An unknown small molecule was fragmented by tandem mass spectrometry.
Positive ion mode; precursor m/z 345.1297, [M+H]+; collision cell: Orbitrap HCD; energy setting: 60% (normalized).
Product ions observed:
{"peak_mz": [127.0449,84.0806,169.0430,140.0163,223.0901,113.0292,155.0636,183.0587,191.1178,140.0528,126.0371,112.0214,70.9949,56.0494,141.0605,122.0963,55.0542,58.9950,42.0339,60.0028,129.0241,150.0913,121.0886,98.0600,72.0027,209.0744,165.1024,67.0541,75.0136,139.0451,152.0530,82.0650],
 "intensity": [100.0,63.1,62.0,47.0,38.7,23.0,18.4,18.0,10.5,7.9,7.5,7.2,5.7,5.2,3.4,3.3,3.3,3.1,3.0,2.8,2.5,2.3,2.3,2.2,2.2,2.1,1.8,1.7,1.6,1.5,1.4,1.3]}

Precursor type [M+H]+; M(neutral) = 345.1297 - 1.0073 = 344.1224 Da.
Formula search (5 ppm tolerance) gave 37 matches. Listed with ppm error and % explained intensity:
C15H24N2O3S2 -1.2 ppm, 100%
C9H25N6O2PS2 +1.8 ppm, 71%
C13H18F2N6OS -1.9 ppm, 100%
C15H22ClFN4S -3.9 ppm, 88%
Coverage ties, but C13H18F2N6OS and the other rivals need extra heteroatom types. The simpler C15H24N2O3S2 is right (-1.2 ppm; RDBE 5).
Reading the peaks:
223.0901 C11H15N2OS+, loss of C4H10O2S
169.0430 C7H9N2OS+, loss of C8H16O2S
140.0163 C6H6NOS+, loss of C9H19NO2S
127.0449 C6H9NS+, loss of C9H16NO3S
84.0806 C5H10N+, loss of C10H15NO3S2; tetrahydropyridinium (piperidine type)
Rough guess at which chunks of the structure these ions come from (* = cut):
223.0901 *C1CCN(C(=O)c2sc(C)nc2C)CC1
140.0163 *C(=O)c1sc(C)nc1C
84.0806 *C1CCN(*)CC1
The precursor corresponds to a C15H24N2O3S2 species with structure Cc1nc(C)c(C(=O)N2CCC(S(=O)(=O)CC(C)C)CC2)s1.
